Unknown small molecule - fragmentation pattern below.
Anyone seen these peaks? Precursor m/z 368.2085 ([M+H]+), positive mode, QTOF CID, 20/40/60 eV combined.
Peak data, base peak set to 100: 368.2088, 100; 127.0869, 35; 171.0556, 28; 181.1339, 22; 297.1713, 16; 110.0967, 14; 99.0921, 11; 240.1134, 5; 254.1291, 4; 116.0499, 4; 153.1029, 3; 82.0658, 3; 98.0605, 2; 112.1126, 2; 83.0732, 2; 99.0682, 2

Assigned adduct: [M+H]+. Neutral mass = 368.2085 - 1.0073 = 367.2012 Da.
Mass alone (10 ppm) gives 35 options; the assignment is C20H25N5O2, error +1.1 ppm, RDBE 11.
Taking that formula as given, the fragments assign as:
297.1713 C17H21N4O+, loss of C3H5NO
254.1291 C15H16N3O+, loss of C5H10N2O
240.1134 C14H14N3O+, loss of C6H12N2O
181.1339 C10H17N2O+, loss of C10H9N3O
171.0556 C10H7N2O+, loss of C10H19N3O
153.1029 C8H13N2O+, loss of C12H13N3O
127.0869 C6H11N2O+, loss of C14H15N3O
110.0967 C7H12N+, loss of C13H14N4O2
99.0921 C5H11N2+, loss of C15H15N3O2
So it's CN1CCC(N2CCC(NC(=O)c3ccnn3-c3ccccc3)CC2)C1=O, which fits C20H25N5O2.
